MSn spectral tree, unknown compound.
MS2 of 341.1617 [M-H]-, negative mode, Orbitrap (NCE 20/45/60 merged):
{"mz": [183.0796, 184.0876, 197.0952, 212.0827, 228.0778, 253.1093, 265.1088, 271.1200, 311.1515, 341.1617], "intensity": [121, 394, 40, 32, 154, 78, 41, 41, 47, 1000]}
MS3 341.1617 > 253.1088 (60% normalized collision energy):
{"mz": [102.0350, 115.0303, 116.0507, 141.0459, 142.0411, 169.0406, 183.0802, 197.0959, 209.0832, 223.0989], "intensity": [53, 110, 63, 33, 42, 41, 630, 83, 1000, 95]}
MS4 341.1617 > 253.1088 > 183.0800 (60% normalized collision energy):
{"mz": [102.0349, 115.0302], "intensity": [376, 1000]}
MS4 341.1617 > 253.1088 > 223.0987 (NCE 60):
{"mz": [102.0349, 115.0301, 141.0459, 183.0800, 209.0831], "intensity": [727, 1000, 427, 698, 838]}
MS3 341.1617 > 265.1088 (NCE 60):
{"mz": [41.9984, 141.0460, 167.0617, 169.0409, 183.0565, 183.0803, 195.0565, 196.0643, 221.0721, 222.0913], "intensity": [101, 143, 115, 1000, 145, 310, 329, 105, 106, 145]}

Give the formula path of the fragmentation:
C18H21N4O3- -(C4H8O2)-> C14H13N4O- -(C3H4NO)-> C11H9N3-
C18H21N4O3- -(C4H8O2)-> C14H13N4O- -(CH2O)-> C13H11N4-
C18H21N4O3- -(C3H8O2)-> C15H13N4O-
formula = C18H22N4O3
smiles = O=C(c1ccc(-c2n[nH]c(C3CC3)n2)cc1)N1CCOCC1CCO
